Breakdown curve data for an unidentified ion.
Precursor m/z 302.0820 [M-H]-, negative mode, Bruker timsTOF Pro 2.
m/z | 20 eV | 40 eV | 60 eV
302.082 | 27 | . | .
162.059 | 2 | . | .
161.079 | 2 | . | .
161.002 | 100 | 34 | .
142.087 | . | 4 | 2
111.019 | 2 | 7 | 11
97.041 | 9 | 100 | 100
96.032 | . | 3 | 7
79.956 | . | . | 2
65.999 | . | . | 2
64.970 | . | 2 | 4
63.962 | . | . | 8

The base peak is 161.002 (C4H5N2O3S-) when the collision energy is low and 97.041 (C4H5N2O-) when it is high.
Question: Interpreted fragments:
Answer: 161.002 C4H5N2O3S-; 97.041 C4H5N2O-
Question: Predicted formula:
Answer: C11H17N3O5S
Question: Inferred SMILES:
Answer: Cc1onc(N)c1S(=O)(=O)N1C(C(=O)O)CCC1(C)C
Question: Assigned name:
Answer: 1-[(3-amino-5-methyl-1,2-oxazol-4-yl)sulfonyl]-5,5-dimethylpyrrolidine-2-carboxylic acid
